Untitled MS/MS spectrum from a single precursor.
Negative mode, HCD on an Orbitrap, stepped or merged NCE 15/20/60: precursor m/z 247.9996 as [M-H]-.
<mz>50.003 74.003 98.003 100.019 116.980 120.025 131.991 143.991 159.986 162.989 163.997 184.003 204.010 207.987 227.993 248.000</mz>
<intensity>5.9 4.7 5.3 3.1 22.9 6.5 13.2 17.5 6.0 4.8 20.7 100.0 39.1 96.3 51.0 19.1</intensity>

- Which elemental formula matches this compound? C9H6F3NO2S
- Which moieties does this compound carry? carboxylic acid; thiophene; trifluoromethyl
- Proposed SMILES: O=C(O)c1cc2sccc2n1CC(F)(F)F
